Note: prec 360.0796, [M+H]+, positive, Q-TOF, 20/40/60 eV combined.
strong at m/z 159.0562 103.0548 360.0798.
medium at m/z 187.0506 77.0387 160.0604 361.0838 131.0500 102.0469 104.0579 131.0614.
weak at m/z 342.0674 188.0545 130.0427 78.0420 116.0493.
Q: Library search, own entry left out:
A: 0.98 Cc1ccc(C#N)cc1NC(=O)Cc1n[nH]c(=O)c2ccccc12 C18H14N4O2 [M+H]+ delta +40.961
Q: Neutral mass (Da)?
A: 359.0718
Q: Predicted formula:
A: C17H11F2N3O4
Q: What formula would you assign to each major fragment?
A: 187.0506 C10H7N2O2+, 77.0387 C6H5+
Q: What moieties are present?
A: amide, benzene ring
Q: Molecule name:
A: N-(2,2-difluoro-1,3-dioxaindan-5-yl)-2-(4-oxo-3,4-dihydrophthalazin-1-yl)acetamide
Q: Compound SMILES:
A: O=C(Cc1n[nH]c(=O)c2ccccc12)Nc1ccc2c(c1)OC(F)(F)O2
